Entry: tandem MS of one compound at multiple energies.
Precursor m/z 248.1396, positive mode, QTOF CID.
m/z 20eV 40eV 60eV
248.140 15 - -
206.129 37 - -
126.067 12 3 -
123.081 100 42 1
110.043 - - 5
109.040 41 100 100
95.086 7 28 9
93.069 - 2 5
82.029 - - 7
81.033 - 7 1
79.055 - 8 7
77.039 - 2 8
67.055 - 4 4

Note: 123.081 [C8H11O+] is the top peak at low CE, replaced by 109.040 [C5H5N2O+] once the energy is high.
Adduct: [M+H-CH3OH]+
Formula: C14H21N3O3
Name: methyl 2-[1-(1-methyl-1H-pyrazole-4-amido)cyclohexyl]acetate
Smiles: COC(=O)CC1(NC(=O)c2cnn(C)c2)CCCCC1
